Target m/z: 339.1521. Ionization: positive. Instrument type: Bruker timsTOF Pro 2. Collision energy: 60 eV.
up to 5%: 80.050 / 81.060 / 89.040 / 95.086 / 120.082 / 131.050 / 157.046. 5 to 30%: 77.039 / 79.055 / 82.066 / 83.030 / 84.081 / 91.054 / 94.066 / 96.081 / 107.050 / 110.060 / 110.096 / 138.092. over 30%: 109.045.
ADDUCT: [M+H]+
PRECURSOR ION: C17H21F2N2O3+
FRAGMENTS: 110.060 C6H8NO+, 109.045 C7H6F+, 82.066 C5H8N+
FORMULA: C17H20F2N2O3
GROUPS: amide, lactam, benzene ring
SMILES: C(C(=O)NC1CCC(=O)NC12CCC2)c1ccccc1OC(F)F
